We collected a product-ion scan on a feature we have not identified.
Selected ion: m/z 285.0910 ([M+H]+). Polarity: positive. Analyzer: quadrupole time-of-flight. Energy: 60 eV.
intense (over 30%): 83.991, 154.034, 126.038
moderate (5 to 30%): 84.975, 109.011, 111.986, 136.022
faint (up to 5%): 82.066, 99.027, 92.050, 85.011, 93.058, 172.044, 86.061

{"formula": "C12H16N2O4S", "smiles": "CC(C)c1nc(C(=O)N2CCOC(C(=O)O)C2)cs1", "name": "4-[2-(propan-2-yl)-1,3-thiazole-4-carbonyl]morpholine-2-carboxylic acid"}
